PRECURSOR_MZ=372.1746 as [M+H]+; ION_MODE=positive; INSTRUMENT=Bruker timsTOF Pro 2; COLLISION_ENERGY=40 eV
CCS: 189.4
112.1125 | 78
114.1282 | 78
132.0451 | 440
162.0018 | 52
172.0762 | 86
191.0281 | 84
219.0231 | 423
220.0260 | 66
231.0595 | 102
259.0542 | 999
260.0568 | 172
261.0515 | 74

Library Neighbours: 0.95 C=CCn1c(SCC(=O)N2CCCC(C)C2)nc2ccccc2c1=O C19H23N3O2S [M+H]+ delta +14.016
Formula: C20H25N3O2S
Fragments: 259.0542 C13H11N2O2S+, 231.0595 C12H11N2OS+, 191.0281 C9H7N2OS+, 114.1282 C7H16N+, 112.1125 C7H14N+
Rdbe: 10
Groups: amide, thioether, benzene ring, piperidine, pyrimidine
Smiles: C=CCn1c(SCC(=O)N2CCCCC2CC)nc2ccccc2c1=O
